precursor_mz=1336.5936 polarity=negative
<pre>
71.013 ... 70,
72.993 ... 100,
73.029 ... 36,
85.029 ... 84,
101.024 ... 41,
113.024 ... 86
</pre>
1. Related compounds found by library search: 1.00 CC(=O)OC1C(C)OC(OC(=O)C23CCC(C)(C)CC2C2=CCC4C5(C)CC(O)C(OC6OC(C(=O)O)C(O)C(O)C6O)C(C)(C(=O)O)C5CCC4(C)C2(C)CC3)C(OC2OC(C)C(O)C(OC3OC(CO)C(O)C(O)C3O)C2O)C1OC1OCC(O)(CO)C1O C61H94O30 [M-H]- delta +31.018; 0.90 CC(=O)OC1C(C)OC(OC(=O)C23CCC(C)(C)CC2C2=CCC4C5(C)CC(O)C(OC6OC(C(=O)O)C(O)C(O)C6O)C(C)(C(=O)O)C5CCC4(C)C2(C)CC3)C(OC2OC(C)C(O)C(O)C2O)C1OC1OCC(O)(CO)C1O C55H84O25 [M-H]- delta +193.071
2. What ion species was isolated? [M]-
3. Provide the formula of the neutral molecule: C62H96O31
4. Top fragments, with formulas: 113.024 C5H5O3-; 85.029 C4H5O2-; 72.993 C2HO3-
5. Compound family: Lipids and lipid-like molecules > Prenol lipids > Terpene glycosides
6. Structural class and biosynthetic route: Terpenoids / Triterpenoids
7. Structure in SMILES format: CC(=O)OC1C(C)OC(OC(=O)C23CCC(C)(C)CC2C2=CCC4C5(C)CC(O)C(OC6OC(C(=O)O)C(O)C(O)C6O)C(C)(C(=O)O)C5CCC4(C)C2(C)CC3)C(OC2OC(C)C(O)C(OC3OC(CO)C(O)C(O)C3O)C2O)C1OC1OC(CO)C(O)C(O)C1O
8. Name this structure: Herniariasaponin 3
9. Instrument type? Orbitrap ID-X
10. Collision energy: 60% (normalized)
